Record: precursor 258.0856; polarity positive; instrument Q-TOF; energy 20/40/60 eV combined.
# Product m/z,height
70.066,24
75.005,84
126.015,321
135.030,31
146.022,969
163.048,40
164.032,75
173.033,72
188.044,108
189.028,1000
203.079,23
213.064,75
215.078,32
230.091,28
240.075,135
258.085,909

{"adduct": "[M+H]+", "formula": "C11H10F3N3O", "smiles": "c1cnc(NC(=O)C(C)(C)C#N)cc1C(F)(F)F"}
